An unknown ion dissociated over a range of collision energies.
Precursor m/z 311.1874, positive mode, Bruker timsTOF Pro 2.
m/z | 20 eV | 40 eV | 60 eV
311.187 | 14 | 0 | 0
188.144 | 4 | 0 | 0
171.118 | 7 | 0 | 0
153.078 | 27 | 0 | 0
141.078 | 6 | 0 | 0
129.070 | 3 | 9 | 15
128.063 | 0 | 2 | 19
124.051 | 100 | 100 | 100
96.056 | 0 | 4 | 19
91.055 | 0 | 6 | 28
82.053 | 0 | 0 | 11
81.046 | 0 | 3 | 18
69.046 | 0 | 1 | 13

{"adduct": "[M+H]+", "fragments": "153.078 C6H9N4O+, 129.070 C10H9+, 128.063 C10H8+, 124.051 C5H6N3O+, 96.056 C4H6N3+, 91.055 C7H7+, 82.053 C4H6N2+, 81.046 C4H5N2+", "formula": "C18H22N4O", "smiles": "Cn1cc(NC(=O)N2CC3CCCCC32c2ccccc2)cn1"}
